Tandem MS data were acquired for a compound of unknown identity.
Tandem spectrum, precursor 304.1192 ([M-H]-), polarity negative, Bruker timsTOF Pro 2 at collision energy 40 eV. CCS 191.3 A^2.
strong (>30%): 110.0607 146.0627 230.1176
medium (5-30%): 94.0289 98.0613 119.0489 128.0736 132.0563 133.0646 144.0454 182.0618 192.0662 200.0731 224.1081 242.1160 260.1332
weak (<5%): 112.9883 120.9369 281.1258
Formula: C16H19NO5
Smiles: O=C(CC1CCCO1)NC(C(=O)O)c1ccc2c(c1)CCO2
